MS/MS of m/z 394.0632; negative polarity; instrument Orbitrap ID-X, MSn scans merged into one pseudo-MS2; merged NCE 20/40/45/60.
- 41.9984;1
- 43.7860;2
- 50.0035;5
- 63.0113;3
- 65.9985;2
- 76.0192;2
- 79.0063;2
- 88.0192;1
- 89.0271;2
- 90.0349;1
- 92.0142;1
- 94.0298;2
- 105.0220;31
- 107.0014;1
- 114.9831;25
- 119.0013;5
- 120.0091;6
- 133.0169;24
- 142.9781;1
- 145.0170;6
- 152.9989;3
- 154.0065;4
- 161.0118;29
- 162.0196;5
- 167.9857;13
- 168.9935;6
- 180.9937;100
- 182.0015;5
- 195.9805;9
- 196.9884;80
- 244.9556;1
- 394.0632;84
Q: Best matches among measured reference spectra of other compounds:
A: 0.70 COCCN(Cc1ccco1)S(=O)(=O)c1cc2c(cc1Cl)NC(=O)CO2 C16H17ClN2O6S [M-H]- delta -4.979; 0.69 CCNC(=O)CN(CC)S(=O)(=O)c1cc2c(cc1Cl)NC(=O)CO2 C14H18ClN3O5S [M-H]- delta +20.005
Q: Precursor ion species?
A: [M-H]-
Q: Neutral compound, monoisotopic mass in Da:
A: 395.0707
Q: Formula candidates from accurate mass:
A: C17H18ClN3O4S (-0.5 ppm), C10H14F5N5O4S (+4.6 ppm), C14H16ClF6NO3 (-4.6 ppm); 94 CHNOPSFCl formulas within 5 ppm
Q: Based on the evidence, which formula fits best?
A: C17H18ClN3O4S
Q: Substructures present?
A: lactam; sulfonamide; benzene ring; pyridine; aryl chloride
Q: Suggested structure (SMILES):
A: CC(C)N(Cc1ccccn1)S(=O)(=O)c1cc2c(cc1Cl)NC(=O)CO2
